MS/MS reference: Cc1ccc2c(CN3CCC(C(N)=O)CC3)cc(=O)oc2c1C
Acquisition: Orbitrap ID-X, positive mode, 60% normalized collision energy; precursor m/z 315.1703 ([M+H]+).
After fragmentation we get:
(55.0540, 341)
(82.0648, 999)
(91.0539, 149)
(128.0618, 216)
(131.0853, 310)
(143.0853, 275)
(159.0802, 961)
(175.0753, 393)
